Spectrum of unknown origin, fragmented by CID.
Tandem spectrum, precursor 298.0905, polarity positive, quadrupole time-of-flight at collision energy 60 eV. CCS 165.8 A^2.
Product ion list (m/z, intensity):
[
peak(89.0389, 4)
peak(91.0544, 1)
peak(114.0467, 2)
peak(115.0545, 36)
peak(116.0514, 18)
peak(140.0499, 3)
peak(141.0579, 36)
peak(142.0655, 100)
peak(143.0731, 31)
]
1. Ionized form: [M+H]+
2. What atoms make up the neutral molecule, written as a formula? C17H15NO2S
3. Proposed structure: O=S(=O)(Cc1cccc2cccnc12)c1ccc(C)cc1
